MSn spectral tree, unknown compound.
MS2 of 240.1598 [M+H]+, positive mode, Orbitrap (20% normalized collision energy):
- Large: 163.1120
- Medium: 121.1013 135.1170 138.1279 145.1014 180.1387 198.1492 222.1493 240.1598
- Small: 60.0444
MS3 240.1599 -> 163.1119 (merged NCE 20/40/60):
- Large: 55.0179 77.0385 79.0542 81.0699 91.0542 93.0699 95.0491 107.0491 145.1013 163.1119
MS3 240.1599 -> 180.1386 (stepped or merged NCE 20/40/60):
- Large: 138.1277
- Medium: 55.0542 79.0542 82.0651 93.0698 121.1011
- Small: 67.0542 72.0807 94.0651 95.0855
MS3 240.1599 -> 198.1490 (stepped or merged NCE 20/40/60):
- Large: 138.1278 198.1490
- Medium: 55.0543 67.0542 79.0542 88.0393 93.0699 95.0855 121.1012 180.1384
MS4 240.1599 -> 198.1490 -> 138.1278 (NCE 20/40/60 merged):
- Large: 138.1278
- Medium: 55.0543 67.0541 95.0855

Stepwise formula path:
C13H22NO3+ -(C2H7NO2)-> C11H15O+
C13H22NO3+ -(C2H4O2)-> C11H18NO+
C13H22NO3+ -(C2H2O)-> C11H20NO2+ -(C2H4O2)-> C9H16N+
1. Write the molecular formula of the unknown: C13H21NO3
2. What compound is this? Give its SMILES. CCCC=CC=CCC(CC(=O)O)NC(C)=O
3. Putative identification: (5E,7E)-3-acetamidoundeca-5,7-dienoic acid
